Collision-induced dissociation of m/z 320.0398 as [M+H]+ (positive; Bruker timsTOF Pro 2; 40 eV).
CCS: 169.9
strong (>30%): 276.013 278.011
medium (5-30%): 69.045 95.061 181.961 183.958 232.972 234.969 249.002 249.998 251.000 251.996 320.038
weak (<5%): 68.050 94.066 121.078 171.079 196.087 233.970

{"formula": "C14H14BrN3O", "groups": "alcohol; aniline nitrogen; benzene ring; pyrimidine; aryl bromide", "smiles": "OC1CC(Nc2ccnc(-c3ccc(Br)cc3)n2)C1"}
